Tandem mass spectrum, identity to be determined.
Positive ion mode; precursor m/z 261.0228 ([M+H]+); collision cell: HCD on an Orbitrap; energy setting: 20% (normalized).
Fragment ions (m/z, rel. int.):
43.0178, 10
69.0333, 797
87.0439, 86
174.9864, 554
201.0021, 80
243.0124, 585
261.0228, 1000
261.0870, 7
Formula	C9H13BrN2O2
Smiles	Cc1nn(C(C)CC(=O)O)c(C)c1Br
